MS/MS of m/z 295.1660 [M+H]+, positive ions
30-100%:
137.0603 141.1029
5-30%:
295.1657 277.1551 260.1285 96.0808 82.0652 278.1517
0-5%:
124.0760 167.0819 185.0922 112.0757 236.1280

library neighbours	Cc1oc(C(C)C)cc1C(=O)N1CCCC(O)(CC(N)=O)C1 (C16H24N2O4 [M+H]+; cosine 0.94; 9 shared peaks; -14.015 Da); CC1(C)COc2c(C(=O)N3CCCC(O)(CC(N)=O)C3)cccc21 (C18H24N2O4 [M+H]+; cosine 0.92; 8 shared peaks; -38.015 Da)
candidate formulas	C12H23FN2O5 (-1.3 ppm), C15H22N2O4 (+2.6 ppm), C10H23ClN6O2 (+5.5 ppm), C9H23N6O3P (+6.1 ppm); 22 CHNOPSFCl formulas within 10 ppm
formula	C15H22N2O4
fragments	277.1551 C15H21N2O3+, 260.1285 C15H18NO3+, 141.1029 C7H13N2O+, 137.0603 C8H9O2+, 124.0760 C7H10NO+, 96.0808 C6H10N+, 82.0652 C5H8N+
smiles	OC1(CC(N)=O)CCCN(C(=O)c2ccoc2CCC)C1
instrument	Bruker timsTOF Pro 2
collision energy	20 eV
ccs	165.3
